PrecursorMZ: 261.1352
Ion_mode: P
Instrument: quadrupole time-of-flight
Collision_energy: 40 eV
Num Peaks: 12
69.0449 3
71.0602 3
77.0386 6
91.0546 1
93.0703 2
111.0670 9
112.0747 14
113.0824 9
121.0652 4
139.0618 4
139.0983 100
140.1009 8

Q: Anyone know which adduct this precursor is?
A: [M+H]+
Q: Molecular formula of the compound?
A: C13H16N4O2
Q: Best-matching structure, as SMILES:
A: Cc1nc(NC(=O)C(C)Oc2ccccc2)n(C)n1
